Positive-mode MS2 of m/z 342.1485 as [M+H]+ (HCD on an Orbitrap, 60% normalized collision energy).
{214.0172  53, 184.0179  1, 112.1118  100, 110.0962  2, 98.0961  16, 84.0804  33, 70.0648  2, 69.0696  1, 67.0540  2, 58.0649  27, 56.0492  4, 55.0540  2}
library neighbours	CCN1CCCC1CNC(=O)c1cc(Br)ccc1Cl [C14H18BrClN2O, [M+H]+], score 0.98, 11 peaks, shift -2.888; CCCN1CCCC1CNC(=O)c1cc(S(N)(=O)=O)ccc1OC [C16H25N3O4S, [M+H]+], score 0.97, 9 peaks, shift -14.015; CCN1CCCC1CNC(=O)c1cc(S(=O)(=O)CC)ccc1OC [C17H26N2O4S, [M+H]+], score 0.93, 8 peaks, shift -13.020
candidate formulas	C15H29ClFNS2 (-0.5 ppm), C15H23N3O4S (+0.9 ppm), C8H20F5N7S (-2.6 ppm), C20H20FNO3 (-4.4 ppm); 29 CHNOPSFCl formulas within 5 ppm
formula	C15H23N3O4S
fragments	214.0172 C8H8NO4S+; 112.1118 C7H14N+; 98.0961 C6H12N+; 84.0804 C5H10N+; 58.0649 C3H8N+
class	Benzenoids > Benzene and substituted derivatives > Benzenesulfonamides
groups	amide, methoxy, tertiary amine, sulfonamide, benzene ring, pyrrolidine
smiles	CCN1CCCC1CNC(=O)c1cc(S(N)(=O)=O)ccc1OC
name	Levosulpiride
